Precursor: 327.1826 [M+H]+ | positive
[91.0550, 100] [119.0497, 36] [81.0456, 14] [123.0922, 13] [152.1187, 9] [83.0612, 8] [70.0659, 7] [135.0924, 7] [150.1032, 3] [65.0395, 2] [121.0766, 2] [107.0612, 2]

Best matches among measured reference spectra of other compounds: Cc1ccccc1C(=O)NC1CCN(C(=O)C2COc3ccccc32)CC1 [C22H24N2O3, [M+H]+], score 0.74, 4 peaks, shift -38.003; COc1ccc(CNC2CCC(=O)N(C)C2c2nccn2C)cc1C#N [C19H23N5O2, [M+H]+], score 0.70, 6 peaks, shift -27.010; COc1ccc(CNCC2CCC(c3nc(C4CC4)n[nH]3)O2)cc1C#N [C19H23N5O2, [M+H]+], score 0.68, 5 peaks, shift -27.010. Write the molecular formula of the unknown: C18H22N4O2. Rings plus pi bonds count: 10. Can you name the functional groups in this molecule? amide; benzene ring; piperidine; pyrazole. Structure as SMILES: Cc1ccccc1C(=O)NCC(=O)N1CCCC(c2ccn[nH]2)C1. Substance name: 2-methyl-N-{2-oxo-2-[3-(1H-pyrazol-5-yl)piperidin-1-yl]ethyl}benzamide. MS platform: Bruker timsTOF Pro 2. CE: 60 eV. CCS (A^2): 175.7.
